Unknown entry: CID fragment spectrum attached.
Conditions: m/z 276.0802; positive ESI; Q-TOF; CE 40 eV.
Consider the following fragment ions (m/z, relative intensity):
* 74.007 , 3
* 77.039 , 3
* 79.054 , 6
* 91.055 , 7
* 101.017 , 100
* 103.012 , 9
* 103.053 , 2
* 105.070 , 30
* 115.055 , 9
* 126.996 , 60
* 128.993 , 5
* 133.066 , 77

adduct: [M+H]+
formula: C13H13N3O2S
smiles: O=C(Nc1nccs1)NC1c2ccccc2CC1O
name: 3-[(1R,2S)-2-hydroxy-2,3-dihydro-1H-inden-1-yl]-1-(1,3-thiazol-2-yl)urea
